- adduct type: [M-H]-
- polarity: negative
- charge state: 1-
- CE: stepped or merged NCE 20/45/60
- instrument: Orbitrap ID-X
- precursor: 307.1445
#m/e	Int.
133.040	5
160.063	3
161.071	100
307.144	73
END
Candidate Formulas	C14H21ClN6 (+0.5 ppm), C9H18F2N8O2 (-1.0 ppm), C19H20N2O2 (-2.3 ppm); 13 CHNOPSFCl formulas within 5 ppm
Formula	C19H20N2O2
Smiles	O=C(CCCc1ccccc1)Nc1ccc2c(c1)CCC(=O)N2
